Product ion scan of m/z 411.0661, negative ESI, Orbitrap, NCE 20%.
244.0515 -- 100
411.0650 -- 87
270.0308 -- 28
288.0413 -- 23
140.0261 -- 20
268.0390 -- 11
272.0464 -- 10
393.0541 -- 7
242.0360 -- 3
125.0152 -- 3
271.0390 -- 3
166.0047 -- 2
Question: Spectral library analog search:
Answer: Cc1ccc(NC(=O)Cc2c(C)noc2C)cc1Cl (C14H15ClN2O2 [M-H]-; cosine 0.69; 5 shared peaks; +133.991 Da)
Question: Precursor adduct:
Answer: [M-H]-
Question: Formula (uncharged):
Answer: C22H18Cl2N2O2
Question: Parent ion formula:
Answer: C22H17Cl2N2O2-
Question: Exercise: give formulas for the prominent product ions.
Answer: 393.0541 C22H15Cl2N2O-; 272.0464 C15H11ClNO2-; 270.0308 C15H9ClNO2-; 244.0515 C14H11ClNO-; 140.0261 C7H7ClN-
Question: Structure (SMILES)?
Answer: O=C(NCc1ccc(Cl)cc1)c1ccccc1C(=O)NCc1ccc(Cl)cc1
